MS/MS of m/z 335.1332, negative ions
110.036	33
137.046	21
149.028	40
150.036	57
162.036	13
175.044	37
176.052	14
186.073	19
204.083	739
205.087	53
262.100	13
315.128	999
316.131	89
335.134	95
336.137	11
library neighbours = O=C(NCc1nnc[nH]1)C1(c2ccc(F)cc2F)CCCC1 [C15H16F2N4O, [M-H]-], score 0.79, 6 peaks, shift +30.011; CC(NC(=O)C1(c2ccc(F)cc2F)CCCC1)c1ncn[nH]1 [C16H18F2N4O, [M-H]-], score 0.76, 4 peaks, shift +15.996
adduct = [M-H]-
candidate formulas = C11H21F5N4S (-0.7 ppm), C16H18F2N4O2 (+2.1 ppm), C16H26F2OS2 (+3.5 ppm), C8H22F2N6O4S (+4.0 ppm), C13H22F2N4O2S (-8.0 ppm); 55 CHNOPSFCl formulas within 10 ppm
formula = C16H18F2N4O2
groups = amide; benzene ring; aryl fluoride
smiles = O=C(NCCc1n[nH]c(=O)[nH]1)C1(c2ccc(F)cc2F)CCCC1
instrument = Bruker timsTOF Pro 2
collision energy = 20/40/60 eV combined
ccs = 173.3
